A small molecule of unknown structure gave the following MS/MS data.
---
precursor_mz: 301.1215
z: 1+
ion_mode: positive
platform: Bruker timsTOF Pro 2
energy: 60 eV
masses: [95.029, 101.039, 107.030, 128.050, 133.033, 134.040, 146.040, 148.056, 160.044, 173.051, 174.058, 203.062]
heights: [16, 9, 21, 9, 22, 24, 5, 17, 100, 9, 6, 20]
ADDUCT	[M+H]+
FORMULA	C14H13FN6O
NAME	1-(3-fluorophenyl)-5-methyl-N-[(4H-1,2,4-triazol-3-yl)methyl]-1H-pyrazole-3-carboxamide
SMILES	Cc1cc(C(=O)NCc2nnc[nH]2)nn1-c1cccc(F)c1
